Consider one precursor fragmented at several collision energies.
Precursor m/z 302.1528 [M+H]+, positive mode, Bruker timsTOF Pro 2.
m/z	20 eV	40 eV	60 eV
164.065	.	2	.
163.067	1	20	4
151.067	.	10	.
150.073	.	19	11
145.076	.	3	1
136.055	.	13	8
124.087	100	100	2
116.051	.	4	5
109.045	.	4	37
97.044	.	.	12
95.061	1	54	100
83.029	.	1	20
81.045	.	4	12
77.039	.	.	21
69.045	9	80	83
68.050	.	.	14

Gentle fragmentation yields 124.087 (C6H10N3+) as the main ion, while stronger fragmentation makes 95.061 (C5H7N2+) the main ion.
1. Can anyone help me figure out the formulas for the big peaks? 124.087 C6H10N3+; 109.045 C7H6F+; 97.044 C6H6F+; 95.061 C5H7N2+; 81.045 C4H5N2+; 77.039 C6H5+; 69.045 C3H5N2+
2. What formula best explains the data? C14H16FN7
3. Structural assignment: Cc1ccc(F)c(-n2nnnc2CNCCn2cccn2)c1
